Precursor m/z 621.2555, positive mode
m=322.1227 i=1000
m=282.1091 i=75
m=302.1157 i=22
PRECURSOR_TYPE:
[2M+Na]+
What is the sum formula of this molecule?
C15H19F2NO3
double_bond_equivalents:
6
Instrument:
Bruker timsTOF Pro 2
Energy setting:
40 eV
CCS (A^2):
232.4
